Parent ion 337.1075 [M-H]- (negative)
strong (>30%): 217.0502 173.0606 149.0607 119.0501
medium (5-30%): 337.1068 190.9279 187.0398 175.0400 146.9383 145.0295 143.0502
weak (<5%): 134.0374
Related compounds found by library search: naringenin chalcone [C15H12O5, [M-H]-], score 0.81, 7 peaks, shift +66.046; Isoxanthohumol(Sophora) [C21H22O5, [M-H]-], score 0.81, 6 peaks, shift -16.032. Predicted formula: C20H18O5. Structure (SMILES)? COc1cc(C=CC(=O)CC(=O)C=Cc2ccc(O)cc2)ccc1O. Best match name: Demethoxycurcumin. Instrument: Orbitrap ID-X. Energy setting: NCE 20%.
